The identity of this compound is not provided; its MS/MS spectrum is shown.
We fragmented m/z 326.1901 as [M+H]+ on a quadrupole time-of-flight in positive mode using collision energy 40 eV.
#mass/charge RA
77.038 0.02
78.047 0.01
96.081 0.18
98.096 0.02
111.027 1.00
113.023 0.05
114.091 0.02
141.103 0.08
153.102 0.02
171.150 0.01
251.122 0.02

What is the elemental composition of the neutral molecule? C16H27N3O2S
Compound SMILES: Cc1ccc(CNC(=O)CN2CCC(N(C)CCO)C2C)s1
